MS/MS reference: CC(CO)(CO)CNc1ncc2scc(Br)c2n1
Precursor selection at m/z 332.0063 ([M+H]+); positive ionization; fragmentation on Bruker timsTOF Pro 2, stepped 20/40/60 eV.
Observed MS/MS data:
over 30%: 241.9390	332.0071
5 to 30%: 133.9935	212.9125	214.9283	229.9389	295.9851	313.9964
up to 5%: 151.0208	199.9180	283.9877
CCS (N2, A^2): 159.8
